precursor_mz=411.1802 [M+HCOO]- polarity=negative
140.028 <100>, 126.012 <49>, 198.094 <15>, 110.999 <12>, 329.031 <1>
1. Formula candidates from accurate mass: C18H27ClN4O2 (-0.7 ppm), C16H23F5N4 (-6.3 ppm), C13H27FN6O3S (-8.0 ppm), C21H31ClOS (+9.8 ppm); 60 CHNOPSFCl formulas within 10 ppm
2. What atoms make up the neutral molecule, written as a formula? C18H27ClN4O2
3. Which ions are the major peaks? 140.028 C7H7ClN-; 126.012 C6H5ClN-; 110.999 C6H4Cl-
4. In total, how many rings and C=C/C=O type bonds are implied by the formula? 7
5. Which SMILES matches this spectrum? CC(CNC(=O)NC1CCN(c2ccc(Cl)cc2)C1)N1CCOCC1
6. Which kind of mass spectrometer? Bruker timsTOF Pro 2
7. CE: 60 eV
8. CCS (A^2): 205.7
